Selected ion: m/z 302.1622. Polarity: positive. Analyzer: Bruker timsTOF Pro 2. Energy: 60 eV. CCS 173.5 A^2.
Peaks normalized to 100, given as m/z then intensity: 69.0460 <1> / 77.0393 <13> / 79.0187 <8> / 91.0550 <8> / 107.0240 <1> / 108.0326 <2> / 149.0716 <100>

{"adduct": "[M+H]+", "formula": "C15H19N5O2", "smiles": "O=C(NC1CC(O)C1n1cccn1)c1cc2n(n1)CCCC2", "name": "N-[(1S,2R,3R)-3-hydroxy-2-(1H-pyrazol-1-yl)cyclobutyl]-4H,5H,6H,7H-pyrazolo[1,5-a]pyridine-2-carboxamide"}
